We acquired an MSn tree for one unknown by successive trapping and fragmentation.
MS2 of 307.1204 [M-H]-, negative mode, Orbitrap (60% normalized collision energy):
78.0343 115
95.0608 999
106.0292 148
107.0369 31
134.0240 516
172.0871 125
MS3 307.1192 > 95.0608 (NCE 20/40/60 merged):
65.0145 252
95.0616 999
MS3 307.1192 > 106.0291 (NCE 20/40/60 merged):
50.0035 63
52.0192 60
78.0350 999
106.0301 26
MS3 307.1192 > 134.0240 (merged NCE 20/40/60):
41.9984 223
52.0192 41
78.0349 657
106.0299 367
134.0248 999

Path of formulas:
C17H15N4O2- -(C12H8N2O2)-> C5H7N2-
C17H15N4O2- -(C11H11N3O)-> C6H4NO-
C17H15N4O2- -(C10H11N3)-> C7H4NO2-
Formula: C17H16N4O2
Smiles: n1cc(C(=O)Nc2ccc(O)cc2)ccc1-n1nc(C)cc1C
Name: 6-(3,5-DIMETHYL-1H-PYRAZOL-1-YL)-N-(4-HYDROXYPHENYL)PYRIDINE-3-CARBOXAMIDE
